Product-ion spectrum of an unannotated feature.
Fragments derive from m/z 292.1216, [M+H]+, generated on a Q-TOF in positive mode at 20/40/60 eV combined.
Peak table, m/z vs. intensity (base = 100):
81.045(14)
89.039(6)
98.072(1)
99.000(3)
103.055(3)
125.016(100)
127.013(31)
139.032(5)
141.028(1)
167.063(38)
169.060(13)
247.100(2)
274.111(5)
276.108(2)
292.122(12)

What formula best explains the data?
C15H18ClN3O
Putative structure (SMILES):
CC(C)(Cc1cccc(Cl)c1)C(=O)NCc1cc[nH]n1
Name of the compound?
3-(3-chlorophenyl)-2,2-dimethyl-N-[(1H-pyrazol-3-yl)methyl]propanamide
